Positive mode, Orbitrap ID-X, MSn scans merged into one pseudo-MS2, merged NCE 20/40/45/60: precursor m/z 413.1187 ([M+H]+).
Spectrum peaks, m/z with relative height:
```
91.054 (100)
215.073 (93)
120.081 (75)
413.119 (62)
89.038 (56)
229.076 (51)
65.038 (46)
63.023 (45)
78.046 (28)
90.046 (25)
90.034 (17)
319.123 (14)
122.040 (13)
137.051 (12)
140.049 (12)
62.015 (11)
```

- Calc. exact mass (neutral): 412.1118
- Precursor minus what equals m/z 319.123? CH4NO2S
- What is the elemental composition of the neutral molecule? C19H17FN6O2S
- What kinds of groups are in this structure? sulfonamide, benzene ring, aryl fluoride
- Any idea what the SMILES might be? CNS(=O)(=O)c1ccc(CNc2ccc3nnc(-c4ccccc4F)n3n2)cc1
